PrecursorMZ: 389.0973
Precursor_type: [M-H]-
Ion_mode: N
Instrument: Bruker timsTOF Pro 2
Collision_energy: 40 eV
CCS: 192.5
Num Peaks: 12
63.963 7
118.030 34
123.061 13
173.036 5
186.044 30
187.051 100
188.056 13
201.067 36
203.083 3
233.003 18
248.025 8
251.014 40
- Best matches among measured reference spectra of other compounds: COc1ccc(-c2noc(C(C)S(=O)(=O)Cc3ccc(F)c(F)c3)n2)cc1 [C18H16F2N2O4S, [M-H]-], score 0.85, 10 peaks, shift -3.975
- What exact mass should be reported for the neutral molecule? 390.1050
- So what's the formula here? C19H19FN2O4S
- Structural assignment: COc1ccc(-c2noc(C(C)S(=O)(=O)Cc3ccc(F)cc3C)n2)cc1
